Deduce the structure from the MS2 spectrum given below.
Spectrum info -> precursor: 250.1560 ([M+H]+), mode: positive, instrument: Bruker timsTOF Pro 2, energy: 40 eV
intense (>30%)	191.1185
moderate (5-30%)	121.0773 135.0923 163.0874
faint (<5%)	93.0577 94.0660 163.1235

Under [M+H]+, neutral M equals 250.1560 - 1.0073 = 249.1487 Da.
Mass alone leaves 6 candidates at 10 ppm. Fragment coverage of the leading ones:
C10H20FN3O3 -0.6 ppm, 4%
C11H24NO3P -2.6 ppm, 0%
C12H24ClNO2 -3.3 ppm, 0%
C13H19N3O2 +4.0 ppm, 100%
C8H20ClN7 +7.4 ppm, 82%
Peak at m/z 163.1235: consistent with C10H15N2+ from C13H19N3O2, impossible for C8H20ClN7.
Going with C13H19N3O2 here - most fragments fit it, +4.0 ppm off, RDBE 6.
Annotated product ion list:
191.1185 C11H15N2O+, loss of C2H5NO
163.1235 C10H15N2+, loss of C3H5NO2
163.0874 C9H11N2O+, loss of C4H9NO
135.0923 C8H11N2+, loss of C5H9NO2
121.0773 C7H9N2+, loss of C6H11NO2
Q: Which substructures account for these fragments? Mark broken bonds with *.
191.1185 *C1(O)CCCN(c2ccnc(C)c2)C1
163.1235 *CCCN(C*)c1ccnc(C)c1
Annotation: Cc1cc(N2CCCC(O)(CC(N)=O)C2)ccn1, C13H19N3O2
